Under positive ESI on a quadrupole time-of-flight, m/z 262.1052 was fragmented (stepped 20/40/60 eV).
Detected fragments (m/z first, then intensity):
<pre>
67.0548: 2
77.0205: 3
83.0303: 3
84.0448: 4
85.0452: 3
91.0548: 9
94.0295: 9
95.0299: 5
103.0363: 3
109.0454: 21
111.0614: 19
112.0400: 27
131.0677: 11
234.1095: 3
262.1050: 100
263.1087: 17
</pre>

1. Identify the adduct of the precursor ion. [M+H-H2O]+
2. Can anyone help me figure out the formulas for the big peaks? 131.0677 C7H9F2+; 112.0400 C5H6NO2+; 109.0454 C7H6F+
3. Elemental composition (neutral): C12H16F3NO3
4. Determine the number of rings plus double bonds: 4
5. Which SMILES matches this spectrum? O=C(O)C1CC1C(=O)NC(C1CCCC1)C(F)(F)F
